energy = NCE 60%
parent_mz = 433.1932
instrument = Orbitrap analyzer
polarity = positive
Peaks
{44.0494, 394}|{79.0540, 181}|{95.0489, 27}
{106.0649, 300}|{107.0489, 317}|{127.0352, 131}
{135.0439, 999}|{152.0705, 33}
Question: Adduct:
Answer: [M+H]+
Question: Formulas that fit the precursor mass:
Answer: C23H26F2N2O4 (-0.3 ppm), C13H28Cl2F2N10 (+3.6 ppm), C29H24N2O2 (+5.0 ppm); 86 CHNOPSFCl formulas within 5 ppm
Question: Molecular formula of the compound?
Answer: C23H26F2N2O4
Question: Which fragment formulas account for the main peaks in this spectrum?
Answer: 152.0705 C8H10NO2+, 135.0439 C8H7O2+, 127.0352 C7H5F2+, 107.0489 C7H7O+, 106.0649 C7H8N+, 79.0540 C6H7+, 44.0494 C2H6N+
Question: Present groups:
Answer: ester; amide; benzene ring; aryl fluoride
Question: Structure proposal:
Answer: CC(NC(=O)Cc1cc(F)cc(F)c1)C(=O)NC(C(=O)OC(C)(C)C)c1ccccc1
Question: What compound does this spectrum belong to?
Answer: dapt
